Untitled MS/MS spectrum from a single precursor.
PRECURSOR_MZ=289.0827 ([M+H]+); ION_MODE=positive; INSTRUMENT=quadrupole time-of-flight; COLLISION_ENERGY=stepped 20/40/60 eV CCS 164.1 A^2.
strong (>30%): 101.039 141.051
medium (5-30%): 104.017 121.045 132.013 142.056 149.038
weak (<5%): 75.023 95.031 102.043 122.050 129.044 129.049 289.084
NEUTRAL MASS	288.0744
PRECURSOR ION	C12H15F2N2O2S+
FRAGMENTS	141.051 C8H7F2+; 121.045 C8H6F+; 101.039 C8H5+
FORMULA	C12H14F2N2O2S
RDBE	6
NAME	2-[(carbamoylmethyl)sulfanyl]-N-[1-(2,4-difluorophenyl)ethyl]acetamide
SMILES	C(C)(NC(=O)CSCC(N)=O)c1ccc(F)cc1F
